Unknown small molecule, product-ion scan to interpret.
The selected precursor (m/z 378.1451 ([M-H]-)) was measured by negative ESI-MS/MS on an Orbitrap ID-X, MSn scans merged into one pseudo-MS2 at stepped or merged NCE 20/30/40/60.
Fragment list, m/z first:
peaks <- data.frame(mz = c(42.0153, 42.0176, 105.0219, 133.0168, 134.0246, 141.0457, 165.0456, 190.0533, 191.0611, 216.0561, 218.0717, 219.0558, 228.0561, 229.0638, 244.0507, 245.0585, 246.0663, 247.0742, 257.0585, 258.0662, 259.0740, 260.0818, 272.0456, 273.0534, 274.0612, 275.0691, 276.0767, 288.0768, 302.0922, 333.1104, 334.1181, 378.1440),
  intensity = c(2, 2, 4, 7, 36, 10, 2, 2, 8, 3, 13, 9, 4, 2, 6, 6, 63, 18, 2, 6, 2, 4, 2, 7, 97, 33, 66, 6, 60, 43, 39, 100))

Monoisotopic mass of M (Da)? 379.1532. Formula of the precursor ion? C21H20N3O4-. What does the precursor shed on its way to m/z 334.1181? C2H4O. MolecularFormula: C21H21N3O4. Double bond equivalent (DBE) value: 13. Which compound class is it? Benzodiazines. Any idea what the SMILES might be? C#Cc1cccc(Nc2ncnc3cc(OCCOC)c(OCCO)cc23)c1.
